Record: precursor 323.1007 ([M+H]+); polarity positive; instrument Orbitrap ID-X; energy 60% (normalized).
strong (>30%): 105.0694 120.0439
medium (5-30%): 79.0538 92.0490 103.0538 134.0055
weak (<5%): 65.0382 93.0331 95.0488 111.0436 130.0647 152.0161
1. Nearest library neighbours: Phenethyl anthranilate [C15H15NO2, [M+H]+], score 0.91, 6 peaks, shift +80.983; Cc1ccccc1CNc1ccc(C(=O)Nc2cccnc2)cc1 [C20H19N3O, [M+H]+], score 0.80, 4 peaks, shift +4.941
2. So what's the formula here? C16H16F2N2OS
3. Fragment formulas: 134.0055 C7H4NS+, 120.0439 C7H6NO+, 105.0694 C8H9+, 103.0538 C8H7+, 79.0538 C6H7+
4. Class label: Benzene and substituted derivatives / N-phenylthioureas
5. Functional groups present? aniline nitrogen; benzene ring
6. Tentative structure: c1ccc(CCNC(=S)Nc2ccccc2OC(F)F)cc1
7. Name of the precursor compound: 1-(2-Difluoromethoxy-phenyl)-3-phenethyl-thiourea
